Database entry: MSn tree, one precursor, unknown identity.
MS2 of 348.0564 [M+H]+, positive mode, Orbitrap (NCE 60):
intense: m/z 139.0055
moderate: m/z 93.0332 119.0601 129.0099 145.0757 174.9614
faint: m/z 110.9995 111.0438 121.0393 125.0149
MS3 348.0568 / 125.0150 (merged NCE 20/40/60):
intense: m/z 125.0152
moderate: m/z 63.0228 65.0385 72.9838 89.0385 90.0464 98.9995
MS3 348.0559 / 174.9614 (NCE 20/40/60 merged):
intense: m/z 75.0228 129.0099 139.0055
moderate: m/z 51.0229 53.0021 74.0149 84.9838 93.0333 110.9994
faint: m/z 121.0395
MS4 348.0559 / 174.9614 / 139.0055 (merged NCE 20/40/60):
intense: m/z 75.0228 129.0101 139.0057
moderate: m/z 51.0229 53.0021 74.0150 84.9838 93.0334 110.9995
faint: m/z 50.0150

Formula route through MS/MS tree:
C16H15ClN3O2S+, minus C10H11N3 gives C6H4ClO2S+
{"formula": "C16H14ClN3O2S", "smiles": "O=S(=O)(c1ccccc1Cl)N1CC(n2cnc3ccccc32)C1"}
